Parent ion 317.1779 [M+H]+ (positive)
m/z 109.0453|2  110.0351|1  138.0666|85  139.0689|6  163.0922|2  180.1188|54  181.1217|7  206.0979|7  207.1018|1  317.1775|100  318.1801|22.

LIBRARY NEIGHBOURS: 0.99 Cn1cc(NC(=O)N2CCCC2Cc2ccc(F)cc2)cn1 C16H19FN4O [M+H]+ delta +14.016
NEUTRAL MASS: 316.1699
FORMULA: C17H21FN4O
FRAGMENTS: 206.0979 C12H13FNO+; 180.1188 C11H15FN+; 138.0666 C6H8N3O+
NAME: N-(1-ethyl-1H-pyrazol-4-yl)-2-[(4-fluorophenyl)methyl]pyrrolidine-1-carboxamide
SMILES: CCn1cc(NC(=O)N2CCCC2Cc2ccc(F)cc2)cn1
INSTRUMENT: Bruker timsTOF Pro 2
COLLISION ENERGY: 20 eV
CCS: 172.6
